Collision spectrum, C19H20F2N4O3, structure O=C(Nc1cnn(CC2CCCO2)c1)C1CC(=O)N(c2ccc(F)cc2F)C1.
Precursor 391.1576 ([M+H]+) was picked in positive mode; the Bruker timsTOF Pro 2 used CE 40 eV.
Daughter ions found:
(67.0543,6%) <C5H7+>
(84.0558,4%) <C3H6N3+>
(85.0651,21%) <C5H9O+>
(95.0291,2%) <C6H4F+>
(138.0670,9%)
(142.0471,100%) <C7H6F2N+>
(150.0659,2%) <C7H8N3O+>
(166.0616,16%) <C7H8N3O2+>
(168.1146,15%)
(178.0609,6%) <C8H8N3O2+>
(196.0585,5%) <C10H8F2NO+>
(222.1242,79%) <C11H16N3O2+>
(250.1199,33%) <C12H16N3O3+>
(391.1581,7%) <C19H21F2N4O3+>
